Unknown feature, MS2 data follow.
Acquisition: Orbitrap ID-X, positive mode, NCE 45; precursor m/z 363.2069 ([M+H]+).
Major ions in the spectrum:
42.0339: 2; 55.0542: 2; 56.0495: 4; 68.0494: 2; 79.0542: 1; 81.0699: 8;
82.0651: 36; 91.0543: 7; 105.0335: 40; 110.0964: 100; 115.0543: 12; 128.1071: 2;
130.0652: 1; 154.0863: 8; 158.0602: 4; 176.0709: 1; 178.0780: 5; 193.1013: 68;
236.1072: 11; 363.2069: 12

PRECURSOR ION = C23H27N2O2+
FRAGMENTS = 236.1072 C16H14NO+, 193.1013 C15H13+, 154.0863 C8H12NO2+, 115.0543 C9H7+, 110.0964 C7H12N+, 91.0543 C7H7+, 82.0651 C5H8N+, 81.0699 C6H9+
FORMULA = C23H26N2O2
CLASS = Organoheterocyclic compounds > Tetrahydroisoquinolines > 1-phenyltetrahydroisoquinolines
SMILES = C1CN2CCC1C(OC(=O)N1CCc3ccccc3C1c1ccccc1)C2
NAME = Solifenacin
